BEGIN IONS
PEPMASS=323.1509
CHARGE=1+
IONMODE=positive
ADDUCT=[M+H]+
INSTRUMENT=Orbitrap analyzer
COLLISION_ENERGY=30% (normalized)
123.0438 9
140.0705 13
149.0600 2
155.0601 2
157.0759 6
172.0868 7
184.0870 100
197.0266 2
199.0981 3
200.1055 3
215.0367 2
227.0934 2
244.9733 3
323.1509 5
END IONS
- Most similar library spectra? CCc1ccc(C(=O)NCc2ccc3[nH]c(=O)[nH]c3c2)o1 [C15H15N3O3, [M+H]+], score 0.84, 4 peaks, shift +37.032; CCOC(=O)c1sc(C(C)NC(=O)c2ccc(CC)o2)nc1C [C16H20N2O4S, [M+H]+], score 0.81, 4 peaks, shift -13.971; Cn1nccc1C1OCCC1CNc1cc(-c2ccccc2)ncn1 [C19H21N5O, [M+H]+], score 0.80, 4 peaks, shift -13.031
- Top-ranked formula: C18H18N4O2
- Which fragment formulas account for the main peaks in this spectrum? 184.0870 C11H10N3+; 172.0868 C10H10N3+; 157.0759 C10H9N2+; 140.0705 C7H10NO2+; 123.0438 C7H7O2+
- What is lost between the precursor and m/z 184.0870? C7H9NO2
- Which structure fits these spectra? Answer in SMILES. Cc1cc(C(=O)N2CCc3[nH]cnc3C2c2cccnc2)oc1C
